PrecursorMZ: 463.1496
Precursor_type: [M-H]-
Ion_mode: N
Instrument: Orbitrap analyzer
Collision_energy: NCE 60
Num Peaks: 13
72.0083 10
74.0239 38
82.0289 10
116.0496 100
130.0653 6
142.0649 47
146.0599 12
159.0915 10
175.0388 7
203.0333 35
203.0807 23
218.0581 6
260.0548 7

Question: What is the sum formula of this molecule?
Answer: C25H24N2O7
Question: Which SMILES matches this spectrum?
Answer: COc1cc2oc(=O)c(CC(=O)NC(Cc3c[nH]c4ccccc34)C(=O)O)c(C)c2cc1OC
